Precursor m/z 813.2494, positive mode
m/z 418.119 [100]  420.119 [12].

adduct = [2M+Na]+
formula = C21H21N3O3S
instrument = Bruker timsTOF Pro 2
collision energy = stepped 20/40/60 eV
ccs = 280.5
